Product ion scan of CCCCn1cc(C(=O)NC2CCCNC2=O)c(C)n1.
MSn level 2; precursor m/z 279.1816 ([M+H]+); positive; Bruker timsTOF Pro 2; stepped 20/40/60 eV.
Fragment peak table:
{"mz": [279.1824, 182.1293, 165.1031, 126.0666, 115.0874, 109.0401, 83.0606, 70.0652], "i": [25, 7, 100, 6, 4, 62, 4, 6], "ann": ["C14H23N4O2+", "C9H16N3O+", "C9H13N2O+", "C5H8N3O+", "C5H11N2O+", "C5H5N2O+", "C4H7N2+", "C4H8N+"]}
Ion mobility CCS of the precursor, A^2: 174.5
